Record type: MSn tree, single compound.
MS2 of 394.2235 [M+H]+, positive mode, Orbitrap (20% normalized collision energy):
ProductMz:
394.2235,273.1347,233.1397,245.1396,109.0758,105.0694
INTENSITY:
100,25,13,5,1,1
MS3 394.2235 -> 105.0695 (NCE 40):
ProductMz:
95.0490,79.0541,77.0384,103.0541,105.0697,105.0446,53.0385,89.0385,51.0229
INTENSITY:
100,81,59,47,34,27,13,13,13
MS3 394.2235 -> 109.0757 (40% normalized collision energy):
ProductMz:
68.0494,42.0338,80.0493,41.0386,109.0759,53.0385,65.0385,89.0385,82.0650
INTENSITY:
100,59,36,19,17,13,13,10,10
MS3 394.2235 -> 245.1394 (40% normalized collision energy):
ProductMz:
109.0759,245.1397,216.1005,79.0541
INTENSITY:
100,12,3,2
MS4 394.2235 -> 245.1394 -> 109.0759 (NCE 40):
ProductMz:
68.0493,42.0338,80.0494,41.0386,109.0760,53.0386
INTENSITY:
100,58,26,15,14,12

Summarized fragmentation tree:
C22H28N5O2+ -(C14H19N5O2)-> C8H9+
C22H28N5O2+ -(C16H19N3O2)-> C6H9N2+
C22H28N5O2+ -(C9H11NO)-> C13H17N4O+ -(C7H8N2O)-> C6H9N2+
Formula	C22H27N5O2
Smiles	CCCc1cc(=O)n(CC(=O)NCCc2ccccc2)c(-n2nc(C)cc2C)n1
